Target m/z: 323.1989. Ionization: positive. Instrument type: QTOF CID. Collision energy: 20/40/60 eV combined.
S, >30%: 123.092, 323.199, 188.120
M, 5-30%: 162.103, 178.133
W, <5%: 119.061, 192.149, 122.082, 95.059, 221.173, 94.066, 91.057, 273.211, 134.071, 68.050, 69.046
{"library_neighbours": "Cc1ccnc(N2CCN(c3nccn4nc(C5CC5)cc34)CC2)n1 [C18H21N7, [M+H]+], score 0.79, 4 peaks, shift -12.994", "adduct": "[M+H-H2O]+", "candidate_formulas": "C15H33FN2OS2 (+1.0 ppm), C18H24N6O (+3.0 ppm), C16H34FO2PS (+6.1 ppm); 33 CHNOPSFCl formulas within 10 ppm", "formula": "C18H24N6O", "smiles": "O=C(Nc1cnn(Cc2ccccn2)c1)NC1CCN(C2CC2)CC1"}
